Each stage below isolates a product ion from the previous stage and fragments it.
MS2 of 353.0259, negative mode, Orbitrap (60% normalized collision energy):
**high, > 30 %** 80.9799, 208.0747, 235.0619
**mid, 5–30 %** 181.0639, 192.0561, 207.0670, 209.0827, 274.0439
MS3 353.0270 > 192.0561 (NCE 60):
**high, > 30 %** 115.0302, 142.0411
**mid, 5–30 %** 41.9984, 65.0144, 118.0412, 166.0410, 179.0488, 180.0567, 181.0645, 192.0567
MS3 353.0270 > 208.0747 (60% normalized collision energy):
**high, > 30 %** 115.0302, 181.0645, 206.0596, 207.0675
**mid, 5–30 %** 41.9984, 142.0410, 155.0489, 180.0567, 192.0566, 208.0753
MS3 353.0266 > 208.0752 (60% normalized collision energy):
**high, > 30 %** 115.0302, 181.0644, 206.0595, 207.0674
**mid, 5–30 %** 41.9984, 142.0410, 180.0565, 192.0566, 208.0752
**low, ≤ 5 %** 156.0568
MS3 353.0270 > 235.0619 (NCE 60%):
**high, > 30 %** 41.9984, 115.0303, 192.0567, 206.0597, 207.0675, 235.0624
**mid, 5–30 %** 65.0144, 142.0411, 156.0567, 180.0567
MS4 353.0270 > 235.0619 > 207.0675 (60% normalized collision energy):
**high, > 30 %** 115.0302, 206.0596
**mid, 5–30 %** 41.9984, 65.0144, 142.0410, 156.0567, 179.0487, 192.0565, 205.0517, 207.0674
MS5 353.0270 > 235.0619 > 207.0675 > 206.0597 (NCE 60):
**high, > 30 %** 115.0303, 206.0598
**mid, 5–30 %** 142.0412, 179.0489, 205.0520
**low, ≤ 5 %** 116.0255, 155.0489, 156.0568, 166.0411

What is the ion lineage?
C17H10ClN4OS- -(C5H4ClNOS)-> C12H6N3-
C17H10ClN4OS- -(C5H2ClOS)-> C12H8N4-
C17H10ClN4OS- -(C5H2ClOS)-> C12H8N4-
C17H10ClN4OS- -(C4H3ClS)-> C13H7N4O- -(CO)-> C12H7N4- -(H)-> C12H6N4-
- Ion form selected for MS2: [M-H]-
- Which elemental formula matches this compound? C17H11ClN4OS
- Annotation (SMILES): O=C(Nc1ccc(-c2nc3ccncc3[nH]2)cc1)c1csc(Cl)c1
